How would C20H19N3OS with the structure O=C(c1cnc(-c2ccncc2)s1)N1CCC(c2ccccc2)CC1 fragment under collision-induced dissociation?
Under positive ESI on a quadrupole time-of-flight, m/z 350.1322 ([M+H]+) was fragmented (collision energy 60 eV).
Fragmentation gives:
STRONG [above 30% of base peak]: 163.033 [C8H7N2S+]; 105.046
MEDIUM [5-30%]: 176.041 [C9H8N2S+]; 136.022; 119.061
WEAK [below 5%]: 162.025 [C8H6N2S+]; 123.015; 91.055 [C7H7+]
CCS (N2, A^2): 197.9
